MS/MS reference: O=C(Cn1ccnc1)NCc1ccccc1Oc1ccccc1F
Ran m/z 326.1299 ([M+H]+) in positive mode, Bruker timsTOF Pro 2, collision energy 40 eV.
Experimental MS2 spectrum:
- high, above 30% of base peak: 153.0710	201.0718 [C13H10FO+]
- mid, 5-30%: 69.0452 [C3H5N2+]	109.0405	152.0624	173.0769 [C12H10F+]	181.0658	183.0616 [C13H8F+]	199.0563 [C13H8FO+]	213.0717	326.1300 [C18H17FN3O2+]
- low, below 5%: 81.0449 [C4H5N2+]	159.0612 [C11H8F+]	171.0603 [C12H8F+]	186.0487
Collision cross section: 173.5
